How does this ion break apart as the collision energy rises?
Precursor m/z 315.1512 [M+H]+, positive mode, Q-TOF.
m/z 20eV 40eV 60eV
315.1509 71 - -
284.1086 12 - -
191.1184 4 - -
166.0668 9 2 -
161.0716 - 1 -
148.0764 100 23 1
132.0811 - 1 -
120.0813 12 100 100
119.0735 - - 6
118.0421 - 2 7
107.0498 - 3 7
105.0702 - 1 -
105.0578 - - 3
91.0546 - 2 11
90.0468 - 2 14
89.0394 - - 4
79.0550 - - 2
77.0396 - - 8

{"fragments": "284.1086 C17H15FNO2+, 120.0813 C8H10N+, 91.0546 C7H7+, 90.0468 C7H6+", "formula": "C18H19FN2O2", "smiles": "CNC(=O)c1ccc(CN2CCOc3cccc(F)c3C2)cc1", "name": "4-[(6-fluoro-2,3,4,5-tetrahydro-1,4-benzoxazepin-4-yl)methyl]-N-methylbenzamide"}
